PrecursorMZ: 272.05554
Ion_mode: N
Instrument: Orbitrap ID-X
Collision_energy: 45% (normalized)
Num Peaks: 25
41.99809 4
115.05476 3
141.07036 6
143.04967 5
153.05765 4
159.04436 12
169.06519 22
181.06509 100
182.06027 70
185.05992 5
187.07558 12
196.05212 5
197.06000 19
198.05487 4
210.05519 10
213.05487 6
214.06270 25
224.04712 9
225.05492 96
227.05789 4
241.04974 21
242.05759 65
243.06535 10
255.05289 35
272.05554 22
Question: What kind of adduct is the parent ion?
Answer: [M-H]-
Question: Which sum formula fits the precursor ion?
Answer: C14H10NO5-
Question: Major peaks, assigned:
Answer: 242.05759 C14H10O4-, 225.05492 C14H9O3-, 181.06509 C13H9O-
Question: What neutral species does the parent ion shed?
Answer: NO (nitric oxide) to 242.05759
Question: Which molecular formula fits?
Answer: C14H11NO5
Question: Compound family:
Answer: Benzene and substituted derivatives / Benzophenones
Question: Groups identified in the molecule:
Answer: ketone, phenol, nitro, benzene ring
Question: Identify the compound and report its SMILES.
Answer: Cc1ccc(C(=O)c2cc(O)c(O)c([N+](=O)[O-])c2)cc1
Question: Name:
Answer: Tolcapone
